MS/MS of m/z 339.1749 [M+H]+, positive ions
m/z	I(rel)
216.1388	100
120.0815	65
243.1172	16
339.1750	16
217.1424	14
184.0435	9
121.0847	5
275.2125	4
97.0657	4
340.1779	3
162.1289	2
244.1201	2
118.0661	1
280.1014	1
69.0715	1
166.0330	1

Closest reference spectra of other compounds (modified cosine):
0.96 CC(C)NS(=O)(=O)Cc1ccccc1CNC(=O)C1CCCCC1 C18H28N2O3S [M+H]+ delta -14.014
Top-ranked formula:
C17H26N2O3S
What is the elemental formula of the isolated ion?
C17H27N2O3S+
Which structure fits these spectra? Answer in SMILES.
C1CCC(C(=O)NCc2ccccc2CS(=O)(=O)NC(C)C)C1
Identify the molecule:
N-[(2-{[(propan-2-yl)sulfamoyl]methyl}phenyl)methyl]cyclopentanecarboxamide
Instrument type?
Bruker timsTOF Pro 2
Collision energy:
20 eV
CCS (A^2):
181.3
